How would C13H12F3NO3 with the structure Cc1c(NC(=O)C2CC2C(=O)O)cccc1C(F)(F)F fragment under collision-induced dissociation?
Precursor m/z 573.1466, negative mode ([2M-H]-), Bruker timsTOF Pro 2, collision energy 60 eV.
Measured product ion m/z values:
{"mzs": [154.0476, 200.0333, 222.0732, 224.0697, 242.0804, 286.0696], "intensities": [9, 3, 5, 98, 100, 19], "ion": ["C8H6F2N-", "C9H5F3NO-", "C12H10F2NO-", "C12H9F3N-", "C12H11F3NO-", "C13H11F3NO3-"]}
CCS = 281.5
